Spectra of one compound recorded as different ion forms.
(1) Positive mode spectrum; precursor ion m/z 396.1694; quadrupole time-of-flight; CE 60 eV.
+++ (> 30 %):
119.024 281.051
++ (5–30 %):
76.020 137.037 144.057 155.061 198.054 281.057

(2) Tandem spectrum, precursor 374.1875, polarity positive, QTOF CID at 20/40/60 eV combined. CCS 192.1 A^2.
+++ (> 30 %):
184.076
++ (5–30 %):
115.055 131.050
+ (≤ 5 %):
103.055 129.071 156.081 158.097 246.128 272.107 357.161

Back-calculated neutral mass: 373.1802 from 396.1694 as [M+Na]+, 373.1802 from 374.1875 as [M+H]+.
formula: C23H23N3O2
fragments: from the [M+Na]+ precursor, 198.054 C12H8NO2+; 155.061 C10H7N2+; 144.057 C8H6N3+; 137.037 C11H5+; 119.024 C6H3N2O+
smiles: Cn1c(C(=O)N2CCNC(=O)CC2c2ccccc2)ccc1-c1ccccc1
